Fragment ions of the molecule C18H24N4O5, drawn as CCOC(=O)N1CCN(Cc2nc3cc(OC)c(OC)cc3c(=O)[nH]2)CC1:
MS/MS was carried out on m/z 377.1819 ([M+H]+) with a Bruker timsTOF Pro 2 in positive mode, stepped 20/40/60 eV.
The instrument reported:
377.183	100
171.114	83
143.082	26
97.077	19
219.077	18
99.092	13
192.066	8
142.074	6
189.066	6
70.065	5
190.050	4
88.039	2
125.072	2
